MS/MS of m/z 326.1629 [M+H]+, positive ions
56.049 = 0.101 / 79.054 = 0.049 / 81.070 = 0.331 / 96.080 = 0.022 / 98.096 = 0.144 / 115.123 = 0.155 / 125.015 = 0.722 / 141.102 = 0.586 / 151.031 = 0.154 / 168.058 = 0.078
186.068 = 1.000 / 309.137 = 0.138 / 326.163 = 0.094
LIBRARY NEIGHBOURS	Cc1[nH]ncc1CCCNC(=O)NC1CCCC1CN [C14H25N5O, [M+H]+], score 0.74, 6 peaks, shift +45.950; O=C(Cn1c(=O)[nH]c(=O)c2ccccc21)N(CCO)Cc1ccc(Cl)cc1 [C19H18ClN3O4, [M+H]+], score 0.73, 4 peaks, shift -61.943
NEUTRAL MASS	325.1557
FORMULA	C16H24ClN3O2
DIAGNOSTIC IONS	125.015 = chlorobenzyl
SMILES	NC1CCCC1CNC(=O)NCC(CO)c1ccc(Cl)cc1
INSTRUMENT	Orbitrap ID-X
COLLISION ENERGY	stepped or merged NCE 20/30/60
